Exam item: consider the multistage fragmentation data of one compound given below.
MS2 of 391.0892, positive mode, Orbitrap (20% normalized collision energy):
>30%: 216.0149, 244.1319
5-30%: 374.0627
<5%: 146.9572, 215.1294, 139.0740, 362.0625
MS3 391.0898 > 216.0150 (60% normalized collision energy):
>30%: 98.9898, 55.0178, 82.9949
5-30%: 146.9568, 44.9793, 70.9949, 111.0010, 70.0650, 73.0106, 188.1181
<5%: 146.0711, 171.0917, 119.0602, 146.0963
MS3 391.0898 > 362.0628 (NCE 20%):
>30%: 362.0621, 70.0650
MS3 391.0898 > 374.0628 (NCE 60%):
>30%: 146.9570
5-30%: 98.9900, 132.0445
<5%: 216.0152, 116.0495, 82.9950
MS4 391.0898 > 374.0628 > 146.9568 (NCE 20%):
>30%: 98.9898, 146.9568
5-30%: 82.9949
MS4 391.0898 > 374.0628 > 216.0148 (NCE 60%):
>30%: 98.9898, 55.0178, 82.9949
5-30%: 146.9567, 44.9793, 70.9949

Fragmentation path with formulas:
C17H19N4O3S2+ -(C9H9N3O)-> C8H10NO2S2+
C17H19N4O3S2+ -(CH3N)-> C16H16N3O3S2+
C17H19N4O3S2+ -(H3N)-> C17H16N3O3S2+ -(C13H13N3O)-> C4H3O2S2+
C17H19N4O3S2+ -(H3N)-> C17H16N3O3S2+ -(C9H6N2O)-> C8H10NO2S2+
Question: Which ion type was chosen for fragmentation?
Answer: [M+H]+
Question: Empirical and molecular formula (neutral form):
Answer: C17H18N4O3S2
Question: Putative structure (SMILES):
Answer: NCc1ccc(-c2noc(C3CCCN3S(=O)(=O)c3cccs3)n2)cc1
